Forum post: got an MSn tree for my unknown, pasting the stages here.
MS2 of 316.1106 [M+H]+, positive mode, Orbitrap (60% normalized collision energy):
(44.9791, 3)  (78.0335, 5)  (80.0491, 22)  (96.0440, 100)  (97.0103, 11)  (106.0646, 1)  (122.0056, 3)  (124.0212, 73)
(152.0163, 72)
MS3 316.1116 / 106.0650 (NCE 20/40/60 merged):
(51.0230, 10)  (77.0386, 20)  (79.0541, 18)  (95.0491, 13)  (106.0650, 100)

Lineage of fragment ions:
C16H18N3O2S+, minus C9H10N2O2S gives C7H8N+
FORMULA: C16H17N3O2S
SMILES: CNC(=O)Cc1ccc(NC(=O)c2cccnc2SC)cc1
